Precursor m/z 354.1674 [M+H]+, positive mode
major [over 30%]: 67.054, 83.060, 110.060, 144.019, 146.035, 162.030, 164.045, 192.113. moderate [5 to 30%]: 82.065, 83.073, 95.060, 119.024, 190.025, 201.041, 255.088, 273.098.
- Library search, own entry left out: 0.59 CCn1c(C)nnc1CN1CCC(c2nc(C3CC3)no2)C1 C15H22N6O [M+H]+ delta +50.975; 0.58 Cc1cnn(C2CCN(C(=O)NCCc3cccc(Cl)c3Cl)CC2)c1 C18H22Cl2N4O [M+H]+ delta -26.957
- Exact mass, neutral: 353.1600
- Formulas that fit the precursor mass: C17H19N7O2 (+0.3 ppm), C17H27N3OS2 (+1.6 ppm), C11H25Cl2N9 (-2.5 ppm), C12H19F4N7O (+4.0 ppm), C14H25F2N3O3S (+4.7 ppm); 27 CHNOPSFCl formulas within 5 ppm
- Give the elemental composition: C17H19N7O2
- Assign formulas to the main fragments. 192.113 C10H14N3O+; 146.035 C7H4N3O+; 110.060 C6H8NO+; 83.060 C4H7N2+; 67.054 C5H7+
- Write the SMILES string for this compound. n1cc(C(N)=O)c2nccc(C(=O)N3CCCC(n4cc(C)cn4)C3)n12
- Instrument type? Orbitrap ID-X
- CE: 60% (normalized)
